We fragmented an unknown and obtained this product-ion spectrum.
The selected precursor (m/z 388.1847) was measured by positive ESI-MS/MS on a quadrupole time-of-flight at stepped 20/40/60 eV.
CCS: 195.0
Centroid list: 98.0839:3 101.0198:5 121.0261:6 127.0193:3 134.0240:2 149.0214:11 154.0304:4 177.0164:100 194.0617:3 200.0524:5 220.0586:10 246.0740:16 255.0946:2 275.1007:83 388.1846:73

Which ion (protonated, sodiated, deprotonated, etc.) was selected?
[M+H]+
Formula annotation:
C18H24F3N3O3
Propose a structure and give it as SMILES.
Cc1cc(C(=O)N2CCN(CC(=O)N3CCCCC3)CC2)c(C(F)(F)F)o1
Which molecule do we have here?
2-{4-[5-methyl-2-(trifluoromethyl)furan-3-carbonyl]piperazin-1-yl}-1-(piperidin-1-yl)ethan-1-one
